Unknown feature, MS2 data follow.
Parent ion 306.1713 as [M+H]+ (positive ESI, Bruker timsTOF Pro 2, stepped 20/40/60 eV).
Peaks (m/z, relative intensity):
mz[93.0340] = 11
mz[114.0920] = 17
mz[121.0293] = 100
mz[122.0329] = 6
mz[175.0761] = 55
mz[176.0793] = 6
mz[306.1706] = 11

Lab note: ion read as [M+H]+, so M = 306.1713 - 1.0073 = 305.1640 Da.
Candidate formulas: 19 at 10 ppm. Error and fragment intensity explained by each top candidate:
C17H23NO4 +4.3 ppm, 94%
C10H20FN7O3 +9.4 ppm, 46%
C14H25ClFN3O -9.8 ppm, 88%
Assigned: C17H23NO4; ppm error +4.3; rings + double bonds 7.
Annotated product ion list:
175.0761 C11H11O2+, loss of C6H13NO2
121.0293 C7H5O2+, loss of C10H19NO2
114.0920 C6H12NO+, loss of C11H12O3
93.0340 C6H5O+, loss of C11H19NO3
Here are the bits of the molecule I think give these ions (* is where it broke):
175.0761 *C(=O)c1ccc(OCC2CC2)cc1
121.0293 *Oc1ccc(C(*)=O)cc1
114.0920 *CC1CC(OC)CN1*
93.0340 *Oc1ccc(*)cc1
Assigned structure COC1CC(CO)N(C(=O)c2ccc(OCC3CC3)cc2)C1; molecular formula C17H23NO4.
